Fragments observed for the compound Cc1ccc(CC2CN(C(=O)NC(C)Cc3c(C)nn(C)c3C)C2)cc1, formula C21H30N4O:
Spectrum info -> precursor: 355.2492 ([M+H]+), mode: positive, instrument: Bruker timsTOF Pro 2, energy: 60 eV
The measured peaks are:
{"peaks": [[151.124,100],[145.101,20],[143.086,18],[136.099,17],[130.078,55],[129.070,25],[128.063,29],[123.092,67],[117.070,16],[115.055,23],[111.092,20],[109.077,33],[105.070,84],[95.073,24],[94.066,23],[91.055,16]]}
CCS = 179.8
